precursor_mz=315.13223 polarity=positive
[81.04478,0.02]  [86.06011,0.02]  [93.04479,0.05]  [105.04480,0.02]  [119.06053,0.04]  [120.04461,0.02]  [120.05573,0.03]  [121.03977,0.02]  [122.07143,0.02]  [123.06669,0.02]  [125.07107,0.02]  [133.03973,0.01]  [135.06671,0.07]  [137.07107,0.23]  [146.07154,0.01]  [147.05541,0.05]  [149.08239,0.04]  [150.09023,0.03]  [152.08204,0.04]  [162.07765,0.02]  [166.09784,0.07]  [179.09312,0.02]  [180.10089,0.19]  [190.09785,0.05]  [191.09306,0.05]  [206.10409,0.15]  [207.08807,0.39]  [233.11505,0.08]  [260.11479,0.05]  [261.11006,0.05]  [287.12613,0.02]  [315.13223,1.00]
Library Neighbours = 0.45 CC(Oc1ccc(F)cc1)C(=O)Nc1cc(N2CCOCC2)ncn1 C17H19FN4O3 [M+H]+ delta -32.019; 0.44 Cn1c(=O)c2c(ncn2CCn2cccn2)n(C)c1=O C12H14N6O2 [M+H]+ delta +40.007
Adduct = [M+H]+
Candidate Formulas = C10H15FN8O3 (-0.5 ppm), C11H19N6O3P (-2.1 ppm), C13H14N8O2 (+3.1 ppm), C13H28ClO2PS (+4.3 ppm), C15H20F2N2OS (-4.7 ppm); 25 CHNOPSFCl formulas within 5 ppm
Formula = C13H14N8O2
Precursor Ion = C13H15N8O2+
Rdbe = 11
Class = Amines
Smiles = O=c1c(-n2ccnn2)c[nH]n1-c1cc(N2CCOCC2)ncn1
Name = Molidustat
Instrument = Orbitrap ID-X
Collision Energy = stepped or merged NCE 20/60
